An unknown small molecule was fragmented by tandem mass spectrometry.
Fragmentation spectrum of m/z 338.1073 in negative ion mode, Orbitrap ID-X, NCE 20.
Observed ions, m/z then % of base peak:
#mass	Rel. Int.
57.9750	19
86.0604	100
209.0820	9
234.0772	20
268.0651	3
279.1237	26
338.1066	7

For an [M-H]- ion, the uncharged species has mass 338.1073 + 1.0073 = 339.1146 Da.
Elemental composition C17H17N5OS (-2.4 ppm, RDBE 12), picked from 32 formulas within 5 ppm.
Interpreting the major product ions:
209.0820 C12H9N4-, loss of C5H7NOS
86.0604 C4H8NO-, loss of C13H8N4S
57.9750 CNS-, loss of C16H16N4O
Candidate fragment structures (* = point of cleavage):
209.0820 *Nc1ccc2nn(-c3ccccc3)nc2c1
86.0604 *NC(=O)CCC
In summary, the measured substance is CCCC(=O)NC(=S)Nc1ccc2nn(-c3ccccc3)nc2c1, of composition C17H17N5OS.
